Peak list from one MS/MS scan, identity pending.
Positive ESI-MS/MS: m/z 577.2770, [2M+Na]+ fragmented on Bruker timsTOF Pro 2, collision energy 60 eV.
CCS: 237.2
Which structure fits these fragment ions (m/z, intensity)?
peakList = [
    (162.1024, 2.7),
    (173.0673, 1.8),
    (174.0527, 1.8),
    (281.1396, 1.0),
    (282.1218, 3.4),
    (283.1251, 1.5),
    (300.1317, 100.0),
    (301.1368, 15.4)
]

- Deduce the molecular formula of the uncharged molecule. C14H19N3O3
- Canonical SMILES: O=C(N)C1CC(OC)CN1C(=O)c1cc(CC)ccn1
